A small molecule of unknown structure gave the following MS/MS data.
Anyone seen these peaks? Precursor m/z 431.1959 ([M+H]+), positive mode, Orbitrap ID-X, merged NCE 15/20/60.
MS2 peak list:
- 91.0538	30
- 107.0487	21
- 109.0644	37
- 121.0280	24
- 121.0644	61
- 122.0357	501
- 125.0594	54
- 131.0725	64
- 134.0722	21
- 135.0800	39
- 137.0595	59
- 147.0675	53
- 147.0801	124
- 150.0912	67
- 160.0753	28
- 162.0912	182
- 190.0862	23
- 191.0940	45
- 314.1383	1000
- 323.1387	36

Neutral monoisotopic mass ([M+H]+): 431.1959 - 1.0073 = 430.1886 Da
A 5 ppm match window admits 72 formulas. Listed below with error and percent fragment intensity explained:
C16H24F2N8O4 -0.5 ppm, 100%
C26H26N2O4 -1.5 ppm, 100%
C17H28FN6O4P -1.7 ppm, 100%
C18H28ClFN6O3 -2.1 ppm, 100%
Candidate C26H26N2O4 preferred (-1.5 ppm, RDBE 15); candidates such as C16H24F2N8O4 achieve the same coverage only with more heteroatom kinds.
Fragment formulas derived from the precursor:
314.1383 C18H20NO4+, loss of C8H7N
162.0912 C10H12NO+, loss of C16H15NO3
150.0912 C9H12NO+, loss of C17H15NO3
147.0675 C9H9NO+, loss of C17H18NO3
137.0595 C8H9O2+, loss of C18H18N2O2
131.0725 C9H9N+, loss of C17H18NO4
125.0594 C7H9O2+, loss of C19H18N2O2
122.0357 C7H6O2+, loss of C19H21N2O2
121.0644 C8H9O+, loss of C18H18N2O3
Give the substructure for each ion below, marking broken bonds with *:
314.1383 *C(CNC(=O)COc1ccccc1OC)c1ccc(OC)cc1
150.0912 *NCC(*)c1ccc(OC)cc1
147.0675 *NCC(*)c1ccc(OC)cc1
137.0595 *COc1ccccc1OC
Our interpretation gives N-[2-(1H-indol-3-yl)-2-(4-methoxyphenyl)ethyl]-2-(2-methoxyphenoxy)acetamide (C26H26N2O4): COc1ccc(C(CNC(=O)COc2ccccc2OC)c2c[nH]c3ccccc23)cc1
Caveat: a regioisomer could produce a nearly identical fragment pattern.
